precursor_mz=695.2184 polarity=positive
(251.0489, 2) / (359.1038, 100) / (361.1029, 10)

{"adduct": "[2M+Na]+", "neutral_mass": "336.1144", "formula": "C16H20N2O4S", "fragments": "359.1038 C16H20N2NaO4S+", "smiles": "C1CCC(N(CCC(=O)O)S(=O)(=O)c2cccc(CC#N)c2)C1", "instrument": "Bruker timsTOF Pro 2", "collision_energy": "40 eV", "ccs": "255.8"}
